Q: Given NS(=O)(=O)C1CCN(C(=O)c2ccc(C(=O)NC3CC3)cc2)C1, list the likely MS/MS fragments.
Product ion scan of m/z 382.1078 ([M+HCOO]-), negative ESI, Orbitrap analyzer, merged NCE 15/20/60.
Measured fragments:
61.970 [297] NOS-, 63.962 [81] O2S-, 79.981 [665] H2NO2S-, 336.102 [999] C15H18N3O4S-
